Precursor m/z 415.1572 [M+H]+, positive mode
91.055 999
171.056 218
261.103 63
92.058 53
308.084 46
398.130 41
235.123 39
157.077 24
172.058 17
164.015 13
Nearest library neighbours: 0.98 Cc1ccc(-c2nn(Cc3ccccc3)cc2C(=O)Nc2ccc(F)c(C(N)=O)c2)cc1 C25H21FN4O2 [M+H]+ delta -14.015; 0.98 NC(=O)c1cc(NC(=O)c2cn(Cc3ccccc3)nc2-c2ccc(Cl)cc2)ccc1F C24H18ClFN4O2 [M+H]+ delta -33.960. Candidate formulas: C24H19FN4O2 (+1.7 ppm), C16H29ClF2N4S2 (+2.2 ppm), C14H27ClN4O8 (-4.4 ppm), C20H15FN10 (+8.2 ppm), C18H30ClF2O4P (-9.4 ppm); 171 CHNOPSFCl formulas within 10 ppm. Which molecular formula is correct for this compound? C24H19FN4O2. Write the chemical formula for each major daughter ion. 398.130 C24H17FN3O2+, 308.084 C17H11FN3O2+, 235.123 C16H15N2+. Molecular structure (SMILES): NC(=O)c1cc(NC(=O)c2cn(Cc3ccccc3)nc2-c2ccccc2)ccc1F. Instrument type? Bruker timsTOF Pro 2. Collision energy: 40 eV. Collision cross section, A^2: 192.3.
